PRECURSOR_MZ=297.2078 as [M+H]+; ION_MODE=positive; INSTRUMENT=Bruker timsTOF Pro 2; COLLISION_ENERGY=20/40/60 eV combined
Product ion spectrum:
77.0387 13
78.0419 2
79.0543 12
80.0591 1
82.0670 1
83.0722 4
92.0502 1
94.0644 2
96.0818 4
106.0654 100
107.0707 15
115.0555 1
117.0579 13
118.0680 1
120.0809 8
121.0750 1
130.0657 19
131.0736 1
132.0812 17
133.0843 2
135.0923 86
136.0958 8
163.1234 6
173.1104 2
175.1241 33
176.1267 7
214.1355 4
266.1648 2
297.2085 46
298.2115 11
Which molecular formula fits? C18H24N4. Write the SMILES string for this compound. c1cc(CNCC2CCN(C)C2c2cccnc2)ncc1C. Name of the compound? {[(2R,3S)-1-methyl-2-(pyridin-3-yl)pyrrolidin-3-yl]methyl}[(5-methylpyridin-2-yl)methyl]amine.
